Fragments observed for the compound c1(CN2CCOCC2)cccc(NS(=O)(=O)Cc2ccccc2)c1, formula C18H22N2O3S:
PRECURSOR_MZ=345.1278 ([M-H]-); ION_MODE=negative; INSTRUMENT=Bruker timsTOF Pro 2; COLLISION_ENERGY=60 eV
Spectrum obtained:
WEAK [0-5%] | 63.9635 [O2S-] / 103.0570 [C8H7-]
MEDIUM [5-30%] | 90.0337 [C6H4N-] / 102.0341 [C7H4N-] / 102.0367 / 103.0414 / 103.0441 [C7H5N-] / 105.0589 [C7H7N-]
STRONG [30-100%] | 189.1037 [C11H13N2O-] / 190.1117 [C11H14N2O-]
CCS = 184.9
